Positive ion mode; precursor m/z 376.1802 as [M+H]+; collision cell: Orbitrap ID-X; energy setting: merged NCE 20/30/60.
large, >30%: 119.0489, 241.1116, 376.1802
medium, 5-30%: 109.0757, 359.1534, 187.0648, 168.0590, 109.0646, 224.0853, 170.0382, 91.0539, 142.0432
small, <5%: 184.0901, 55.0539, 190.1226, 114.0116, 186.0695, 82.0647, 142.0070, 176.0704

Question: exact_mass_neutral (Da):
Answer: 375.1729
Question: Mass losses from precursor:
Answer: H3N (ammonia) to 359.1534
Question: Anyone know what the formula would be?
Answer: C18H25N5O2S
Question: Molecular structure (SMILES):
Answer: CCn1c(SCC(N)=O)nnc1C(NC(=O)c1cccc(C)c1)C(C)C
